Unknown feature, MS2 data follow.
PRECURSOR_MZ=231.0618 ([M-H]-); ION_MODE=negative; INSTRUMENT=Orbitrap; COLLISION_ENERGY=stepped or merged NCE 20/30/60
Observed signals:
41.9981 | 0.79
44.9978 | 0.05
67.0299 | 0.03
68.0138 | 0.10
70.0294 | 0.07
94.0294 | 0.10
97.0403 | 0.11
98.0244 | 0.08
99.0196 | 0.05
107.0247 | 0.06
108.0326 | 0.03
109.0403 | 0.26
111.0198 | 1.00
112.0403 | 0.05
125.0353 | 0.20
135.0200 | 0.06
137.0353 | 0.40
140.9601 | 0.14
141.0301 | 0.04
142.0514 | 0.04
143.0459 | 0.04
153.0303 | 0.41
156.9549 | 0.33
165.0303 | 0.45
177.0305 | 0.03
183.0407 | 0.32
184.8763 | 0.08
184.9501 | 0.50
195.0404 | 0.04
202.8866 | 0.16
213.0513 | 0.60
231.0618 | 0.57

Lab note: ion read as [M-H]-, so M = 231.0618 + 1.0073 = 232.0691 Da.
Entry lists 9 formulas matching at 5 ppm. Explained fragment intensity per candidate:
C11H17ClOS +0.9 ppm, 9%
C6H14F2N2O3S -1.0 ppm, 36%
C8H12N2O6 -2.0 ppm, 72%
C14H10F2O -3.9 ppm, 9%
C9H13FN2O2S +3.9 ppm, 52%
m/z 153.0303 -> C6H5N2O3- (from C8H12N2O6); no match within C9H13FN2O2S.
Scoring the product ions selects C8H12N2O6 (mass error -2.0 ppm, RDBE 4).
Fragment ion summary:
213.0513 C8H9N2O5-, loss of water (H2O)
183.0407 C7H7N2O4-, loss of CH4O2
165.0303 C7H5N2O3-, loss of CH6O3
153.0303 C6H5N2O3-, loss of C2H6O3
137.0353 C6H5N2O2-, loss of C2H6O4
125.0353 C5H5N2O2-, loss of C3H6O4
111.0198 C4H3N2O2-, loss of C4H8O4
109.0403 C5H5N2O-, loss of C3H6O5
41.9981 CNO-, loss of C7H11NO5; cyanate
Thus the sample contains kifunensine (C8H12N2O6), drawn as OC1C(O)C(CO)N2C(=O)C(=O)NC2C1O.
Which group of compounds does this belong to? Carboxylic acids and derivatives / Amino acids, peptides, and analogues
